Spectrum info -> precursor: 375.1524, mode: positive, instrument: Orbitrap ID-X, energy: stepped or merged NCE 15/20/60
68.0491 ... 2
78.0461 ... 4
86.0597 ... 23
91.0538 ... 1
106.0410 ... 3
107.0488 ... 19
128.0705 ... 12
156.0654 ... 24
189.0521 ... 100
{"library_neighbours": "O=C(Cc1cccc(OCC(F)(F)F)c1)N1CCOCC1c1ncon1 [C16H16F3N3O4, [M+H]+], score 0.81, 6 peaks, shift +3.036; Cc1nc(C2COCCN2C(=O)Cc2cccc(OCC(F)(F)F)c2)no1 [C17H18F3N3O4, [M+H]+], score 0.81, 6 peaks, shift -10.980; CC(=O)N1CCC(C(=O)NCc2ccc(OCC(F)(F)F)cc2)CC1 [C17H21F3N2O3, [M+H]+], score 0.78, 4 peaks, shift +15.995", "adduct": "[M+H]+", "candidate_formulas": "C15H23F5N2OS (0.0 ppm), C17H21F3N2O4 (-0.6 ppm), C17H27ClF4S (-1.8 ppm), C10H27ClN8OS2 (+3.6 ppm), C14H22N4O8 (+3.6 ppm); 52 CHNOPSFCl formulas within 5 ppm", "formula": "C17H21F3N2O4", "fragments": "189.0521 C9H8F3O+; 156.0654 C7H10NO3+; 128.0705 C6H10NO2+; 107.0488 C7H7O+; 86.0597 C4H8NO+", "groups": "amide, alcohol, benzene ring, pyrrolidine, trifluoromethyl", "smiles": "O(CC(F)(F)F)c1ccc(CN(C)C(=O)C2CC(O)CN2C(C)=O)cc1"}
